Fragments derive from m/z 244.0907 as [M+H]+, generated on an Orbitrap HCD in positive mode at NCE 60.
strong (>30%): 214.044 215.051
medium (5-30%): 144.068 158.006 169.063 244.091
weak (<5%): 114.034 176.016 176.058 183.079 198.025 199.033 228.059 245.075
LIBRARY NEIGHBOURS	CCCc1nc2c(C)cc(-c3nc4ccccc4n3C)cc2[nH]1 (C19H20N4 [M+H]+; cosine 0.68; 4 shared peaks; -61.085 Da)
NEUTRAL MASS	243.0830
FORMULA	C13H13N3S
SMILES	CCCc1nc2c(N)nc3ccccc3c2s1
